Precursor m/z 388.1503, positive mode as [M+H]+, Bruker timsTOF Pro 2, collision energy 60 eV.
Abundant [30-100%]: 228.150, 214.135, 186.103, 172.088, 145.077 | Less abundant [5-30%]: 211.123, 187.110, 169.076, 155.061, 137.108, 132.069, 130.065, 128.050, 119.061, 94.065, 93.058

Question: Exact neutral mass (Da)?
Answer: 387.1417
Question: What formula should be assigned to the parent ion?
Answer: C20H23FN3O2S+
Question: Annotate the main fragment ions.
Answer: 228.150 C14H18N3+, 211.123 C14H15N2+, 155.061 C10H7N2+
Question: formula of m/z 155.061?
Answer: C10H7N2+
Question: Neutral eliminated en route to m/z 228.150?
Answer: C6H5FO2S
Question: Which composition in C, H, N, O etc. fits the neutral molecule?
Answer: C20H22FN3O2S
Question: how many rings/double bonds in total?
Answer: 11
Question: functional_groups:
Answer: aniline nitrogen, sulfonamide, benzene ring, pyrazole, aryl fluoride
Question: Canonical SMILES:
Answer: Cc1c(C(C)(C)C)nn(-c2ccccc2)c1NS(=O)(=O)c1cccc(F)c1
